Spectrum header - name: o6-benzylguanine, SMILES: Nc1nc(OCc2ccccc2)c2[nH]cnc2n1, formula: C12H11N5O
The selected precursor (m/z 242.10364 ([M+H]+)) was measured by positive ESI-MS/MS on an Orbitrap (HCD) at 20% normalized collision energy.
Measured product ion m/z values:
mz = [91.05402,242.10379,199.09787];
intensity = [1.000,0.400,0.054];
ion = ["C7H7+","C12H12N5O+","C11H11N4+"]
